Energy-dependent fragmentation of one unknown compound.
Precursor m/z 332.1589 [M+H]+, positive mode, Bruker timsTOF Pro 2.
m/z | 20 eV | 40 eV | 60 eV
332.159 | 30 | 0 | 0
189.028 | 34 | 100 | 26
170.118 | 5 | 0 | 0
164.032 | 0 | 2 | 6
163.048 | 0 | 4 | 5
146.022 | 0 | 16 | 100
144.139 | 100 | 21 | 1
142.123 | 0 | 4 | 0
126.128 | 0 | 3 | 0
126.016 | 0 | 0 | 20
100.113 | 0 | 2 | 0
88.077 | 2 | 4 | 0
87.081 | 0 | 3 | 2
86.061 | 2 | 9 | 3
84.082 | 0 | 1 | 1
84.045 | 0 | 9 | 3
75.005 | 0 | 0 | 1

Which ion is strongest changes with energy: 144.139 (C8H18NO+) at the low end, 146.022 (C6H3F3N+) at the high end.
Product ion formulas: 189.028 C7H4F3N2O+, 146.022 C6H3F3N+, 144.139 C8H18NO+
Assigned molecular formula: C15H20F3N3O2
Identify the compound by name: 2-(propan-2-yl)-N-[4-(trifluoromethyl)pyridin-2-yl]-1,4-oxazepane-4-carboxamide
Canonical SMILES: CC(C)C1CN(C(=O)Nc2cc(C(F)(F)F)ccn2)CCCO1
